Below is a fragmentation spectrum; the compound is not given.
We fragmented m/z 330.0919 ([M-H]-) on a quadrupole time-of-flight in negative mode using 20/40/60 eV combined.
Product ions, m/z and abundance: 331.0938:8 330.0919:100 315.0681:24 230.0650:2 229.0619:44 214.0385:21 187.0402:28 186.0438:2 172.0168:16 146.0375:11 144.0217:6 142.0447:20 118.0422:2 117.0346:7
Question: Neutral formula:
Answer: C16H17N3O3S
Question: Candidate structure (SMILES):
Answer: CCCc1nnc(NC(=O)Cc2coc3ccc(OC)cc23)s1
